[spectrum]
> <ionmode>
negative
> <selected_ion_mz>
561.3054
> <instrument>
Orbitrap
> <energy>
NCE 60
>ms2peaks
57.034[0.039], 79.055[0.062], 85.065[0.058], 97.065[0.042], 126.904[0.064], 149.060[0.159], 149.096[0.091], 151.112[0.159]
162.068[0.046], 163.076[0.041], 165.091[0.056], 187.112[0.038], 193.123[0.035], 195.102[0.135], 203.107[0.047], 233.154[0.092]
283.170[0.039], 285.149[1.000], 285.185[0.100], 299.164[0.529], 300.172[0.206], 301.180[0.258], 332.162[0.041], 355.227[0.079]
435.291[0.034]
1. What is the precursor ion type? [M+HCOO]-
2. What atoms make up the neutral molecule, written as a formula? C30H44O7
3. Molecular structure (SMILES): CC(CC(=O)CC(C)C1CC(O)C2(C)C3=C(C(=O)CC12C)C1(C)CCC(=O)C(C)(C)C1CC3O)C(=O)O
4. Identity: Ganoderic acid A
